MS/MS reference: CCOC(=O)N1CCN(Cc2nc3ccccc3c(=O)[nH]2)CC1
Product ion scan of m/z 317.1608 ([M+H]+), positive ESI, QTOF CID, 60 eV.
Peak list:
70.065 = 0.71 = C4H8N+, 83.058 = 0.11, 84.068 = 0.17 = C4H8N2+, 84.083 = 0.07 = C5H10N+, 88.039 = 0.06 = C3H6NO2+, 97.076 = 1.00 = C5H9N2+, 98.085 = 0.14 = C5H10N2+, 99.093 = 0.84 = C5H11N2+, 129.047 = 0.06 = C8H5N2+, 142.074 = 0.19 = C6H10N2O2+, 142.077 = 0.14, 143.075 = 0.13, 143.081 = 0.48 = C6H11N2O2+, 143.088 = 0.10, 171.112 = 0.10 = C8H15N2O2+
CCS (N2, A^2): 176.6
